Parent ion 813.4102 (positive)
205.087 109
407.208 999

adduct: [2M+H]+
formula: C23H26N4O3
fragments: 407.208 C23H27N4O3+, 205.087 C12H13O3+
smiles: O=C(c1cccc(OCC2CCCO2)c1)N1CCCC(c2nnc3ccccn23)C1
instrument: Bruker timsTOF Pro 2
collision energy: 20/40/60 eV combined
ccs: 277.1
